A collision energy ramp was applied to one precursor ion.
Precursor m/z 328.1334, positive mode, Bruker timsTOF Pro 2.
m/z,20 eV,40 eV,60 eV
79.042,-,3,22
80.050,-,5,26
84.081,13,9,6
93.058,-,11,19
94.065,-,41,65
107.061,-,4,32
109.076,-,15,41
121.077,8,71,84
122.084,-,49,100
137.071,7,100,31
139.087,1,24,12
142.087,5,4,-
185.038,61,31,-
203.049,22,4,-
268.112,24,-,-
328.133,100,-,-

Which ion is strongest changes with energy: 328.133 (C14H22N3O4S+) at the low end, 122.084 (C7H10N2+) at the high end.
adduct: [M+H]+
fragments: 268.112 C12H18N3O2S+, 185.038 C7H9N2O2S+, 122.084 C7H10N2+, 121.077 C7H9N2+, 109.076 C6H9N2+, 107.061 C6H7N2+, 94.065 C6H8N+, 93.058 C6H7N+
formula: C14H21N3O4S
smiles: c1nc(N(C)C)ccc1S(=O)(=O)N1CCCCC1CC(=O)O
